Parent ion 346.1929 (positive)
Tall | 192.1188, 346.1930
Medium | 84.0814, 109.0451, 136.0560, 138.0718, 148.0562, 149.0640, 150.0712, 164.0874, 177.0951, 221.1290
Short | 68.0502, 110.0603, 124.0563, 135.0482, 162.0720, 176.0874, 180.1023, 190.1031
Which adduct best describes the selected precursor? [M+H]+. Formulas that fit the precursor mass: C11H26ClF2N7O (+0.2 ppm), C19H24FN3O2 (+1.1 ppm), C14H24F5N3O (+4.8 ppm), C12H21F2N9O (+5.5 ppm), C14H22F3N7 (-9.4 ppm); 36 CHNOPSFCl formulas within 10 ppm. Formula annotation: C19H24FN3O2. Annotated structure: c1(C)onc(C)c1CC(=O)NC1CCCN(c2ccc(F)cc2C)C1. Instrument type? Bruker timsTOF Pro 2. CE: stepped 20/40/60 eV. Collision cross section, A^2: 184.8.
